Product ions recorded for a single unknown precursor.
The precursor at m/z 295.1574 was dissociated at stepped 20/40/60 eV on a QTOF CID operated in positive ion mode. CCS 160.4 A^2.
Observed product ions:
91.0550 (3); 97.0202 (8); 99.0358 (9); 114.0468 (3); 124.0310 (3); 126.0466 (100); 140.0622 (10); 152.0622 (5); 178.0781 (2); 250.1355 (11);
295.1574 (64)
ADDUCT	[M+H]+
NEUTRAL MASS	294.1492
PRECURSOR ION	C14H20FN4O2+
FRAGMENTS	250.1355 C13H17FN3O+; 152.0622 C7H7FN3+; 140.0622 C6H7FN3+; 126.0466 C5H5FN3+; 124.0310 C5H3FN3+; 99.0358 C4H4FN2+; 97.0202 C4H2FN2+
NEUTRAL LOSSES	CH3NO (formamide (or NH3 + CO)) to 250.1355
FORMULA	C14H19FN4O2
RDBE	7
GROUPS	amide, piperidine, pyrimidine, aryl fluoride
SMILES	n1cc(F)cnc1N1CCC(C2CCC(C(N)=O)O2)CC1
